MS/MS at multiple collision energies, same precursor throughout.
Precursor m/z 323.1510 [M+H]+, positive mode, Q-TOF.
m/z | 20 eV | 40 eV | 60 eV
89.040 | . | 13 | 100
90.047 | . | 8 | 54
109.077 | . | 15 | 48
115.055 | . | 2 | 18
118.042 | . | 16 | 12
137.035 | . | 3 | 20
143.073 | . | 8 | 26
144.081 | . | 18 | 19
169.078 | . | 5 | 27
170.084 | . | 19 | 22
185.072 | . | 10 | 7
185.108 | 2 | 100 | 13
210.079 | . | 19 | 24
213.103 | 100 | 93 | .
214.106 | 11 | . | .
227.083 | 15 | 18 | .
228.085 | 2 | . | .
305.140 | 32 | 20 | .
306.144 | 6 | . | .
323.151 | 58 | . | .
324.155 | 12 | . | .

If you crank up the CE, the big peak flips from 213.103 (C13H13N2O+) to 89.040 (C7H5+).
Fragments: 305.140 C18H17N4O+, 227.083 C13H11N2O2+, 213.103 C13H13N2O+, 210.079 C13H10N2O+, 185.108 C12H13N2+, 185.072 C11H9N2O+, 170.084 C11H10N2+, 169.078 C11H9N2+
Formula: C18H18N4O2
Smiles: Cc1cc(C)n(Cc2cccc(C(=O)Nc3cnccc3O)c2)n1
Name: 3-[(3,5-dimethyl-1H-pyrazol-1-yl)methyl]-N-(4-hydroxypyridin-3-yl)benzamide
